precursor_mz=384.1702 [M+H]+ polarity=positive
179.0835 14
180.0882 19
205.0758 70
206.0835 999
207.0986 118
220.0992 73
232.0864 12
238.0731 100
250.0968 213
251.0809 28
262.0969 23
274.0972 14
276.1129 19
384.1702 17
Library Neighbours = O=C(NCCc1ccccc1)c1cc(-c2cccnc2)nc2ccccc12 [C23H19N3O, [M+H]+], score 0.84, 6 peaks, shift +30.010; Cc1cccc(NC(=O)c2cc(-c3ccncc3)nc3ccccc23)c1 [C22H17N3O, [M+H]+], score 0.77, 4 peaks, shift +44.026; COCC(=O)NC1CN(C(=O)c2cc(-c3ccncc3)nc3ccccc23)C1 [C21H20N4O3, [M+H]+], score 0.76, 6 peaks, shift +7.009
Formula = C24H21N3O2
Fragments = 250.0968 C15H12N3O+; 206.0835 C14H10N2+; 205.0758 C14H9N2+
Smiles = O=C(NC(CO)Cc1ccccc1)c1cc(-c2ccncc2)nc2ccccc12
Instrument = Orbitrap ID-X
Collision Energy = NCE 60
